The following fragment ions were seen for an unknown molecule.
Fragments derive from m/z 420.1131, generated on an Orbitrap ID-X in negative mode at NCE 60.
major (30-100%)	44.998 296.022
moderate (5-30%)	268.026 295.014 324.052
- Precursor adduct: [M+HCOO]-
- Formula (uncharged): C19H19ClFN3O2
- Assigned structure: CCOc1cc2ncnc(NCc3c(F)cccc3Cl)c2cc1OCC
